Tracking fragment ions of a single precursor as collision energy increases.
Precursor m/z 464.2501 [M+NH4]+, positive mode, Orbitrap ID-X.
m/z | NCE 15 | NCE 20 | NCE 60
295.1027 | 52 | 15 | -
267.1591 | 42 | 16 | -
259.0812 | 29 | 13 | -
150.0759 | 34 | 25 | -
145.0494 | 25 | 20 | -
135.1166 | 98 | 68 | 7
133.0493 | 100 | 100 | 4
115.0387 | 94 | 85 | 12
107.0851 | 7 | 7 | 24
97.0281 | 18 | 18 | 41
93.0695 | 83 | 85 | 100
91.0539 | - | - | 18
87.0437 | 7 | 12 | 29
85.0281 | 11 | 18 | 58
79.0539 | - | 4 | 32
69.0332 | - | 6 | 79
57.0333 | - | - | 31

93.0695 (C7H9+) becomes the base peak at high energy, while 133.0493 (C5H9O4+) holds that role at low energy.
Question: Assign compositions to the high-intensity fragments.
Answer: 295.1027 C11H19O9+; 267.1591 C15H23O4+; 259.0812 C11H15O7+; 145.0494 C6H9O4+; 135.1166 C10H15+; 133.0493 C5H9O4+; 115.0387 C5H7O3+; 107.0851 C8H11+
Question: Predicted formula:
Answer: C21H34O10
Question: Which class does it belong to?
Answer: Terpene glycosides
Question: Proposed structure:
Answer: C1(O)C(COC2OCC(O)(CO)C2O)OC(OCC2=CCC3CC2C3(C)C)C(O)C1O
